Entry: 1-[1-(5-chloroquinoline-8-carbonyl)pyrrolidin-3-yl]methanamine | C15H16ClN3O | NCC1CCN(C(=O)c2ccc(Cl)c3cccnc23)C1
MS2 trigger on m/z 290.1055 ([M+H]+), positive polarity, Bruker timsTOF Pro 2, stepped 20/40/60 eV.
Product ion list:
<peaks>
- 290.107/52
- 272.096/6
- 190.006/100
- 162.011/43
- 127.042/15
- 126.035/14
</peaks>
